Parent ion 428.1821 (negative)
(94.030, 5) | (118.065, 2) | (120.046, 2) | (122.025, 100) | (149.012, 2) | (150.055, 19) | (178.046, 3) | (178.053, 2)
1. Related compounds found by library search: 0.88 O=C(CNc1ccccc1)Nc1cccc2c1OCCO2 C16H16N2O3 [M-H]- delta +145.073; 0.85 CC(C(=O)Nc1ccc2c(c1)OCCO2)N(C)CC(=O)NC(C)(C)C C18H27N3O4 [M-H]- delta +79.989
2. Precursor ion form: [M+HCOO]-
3. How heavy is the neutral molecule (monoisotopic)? 383.1845
4. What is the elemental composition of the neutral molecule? C21H25N3O4
5. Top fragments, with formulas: 150.055 C8H8NO2-, 122.025 C6H4NO2-, 94.030 C5H4NO-
6. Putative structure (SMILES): CNC(=O)c1ccc(CN(C)C(C)C(=O)Nc2ccc3c(c2)OCCO3)cc1
7. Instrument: Bruker timsTOF Pro 2
8. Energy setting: 60 eV
9. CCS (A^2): 206.0
